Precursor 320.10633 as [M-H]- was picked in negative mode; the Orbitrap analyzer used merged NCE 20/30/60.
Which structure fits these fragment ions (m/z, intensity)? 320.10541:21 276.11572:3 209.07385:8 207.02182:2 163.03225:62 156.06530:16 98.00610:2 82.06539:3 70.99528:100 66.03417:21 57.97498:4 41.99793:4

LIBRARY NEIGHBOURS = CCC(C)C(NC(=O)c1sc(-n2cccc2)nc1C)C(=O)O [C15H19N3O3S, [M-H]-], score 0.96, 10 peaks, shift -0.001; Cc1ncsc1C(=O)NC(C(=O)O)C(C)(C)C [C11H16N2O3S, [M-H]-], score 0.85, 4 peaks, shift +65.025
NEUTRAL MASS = 321.1147
CANDIDATE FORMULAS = C10H19F4N3O2S (+0.6 ppm), C11H23F3NO2PS (-1.0 ppm), C13H21F2N3S2 (-2.8 ppm), C15H19N3O3S (-3.4 ppm), C13H18F3N3OS (+4.2 ppm); 27 CHNOPSFCl formulas within 5 ppm
FORMULA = C15H19N3O3S
FRAGMENTS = 209.07385 C10H13N2OS-, 163.03225 C8H7N2S-, 156.06530 C7H10NO3-, 66.03417 C4H4N-, 41.99793 CNO-
DIAGNOSTIC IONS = 41.99793 = cyanate
RDBE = 8
GROUPS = carboxylic acid, amide, thiazole
NAME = EiM08-09945
SMILES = c1(C)nc(-n2cccc2)sc1C(=O)NC(CC(C)C)C(=O)O
